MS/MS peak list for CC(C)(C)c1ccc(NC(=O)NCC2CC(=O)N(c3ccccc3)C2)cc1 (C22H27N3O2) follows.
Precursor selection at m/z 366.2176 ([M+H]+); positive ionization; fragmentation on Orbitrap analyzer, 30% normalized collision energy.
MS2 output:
94.0651 ... 8 "C6H8N+"; 98.0600 ... 8 "C5H8NO+"; 150.1277 ... 39 "C10H16N+"; 174.0915 ... 9 "C11H12NO+"; 176.1072 ... 3 "C11H14NO+";
191.1180 ... 100 "C11H15N2O+"; 217.0974 ... 47 "C12H13N2O2+"
